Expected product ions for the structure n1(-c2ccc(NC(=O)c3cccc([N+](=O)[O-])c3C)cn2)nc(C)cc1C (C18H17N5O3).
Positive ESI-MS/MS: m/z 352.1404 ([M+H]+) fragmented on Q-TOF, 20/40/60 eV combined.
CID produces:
M/Z	Intensity %	ion
91.0542	7	C7H7+
119.0495	21	C8H7O+
172.0632	7
215.0932	28	C11H11N4O+
306.1444	6
334.1298	7	C18H16N5O2+
352.1418	100	C18H18N5O3+
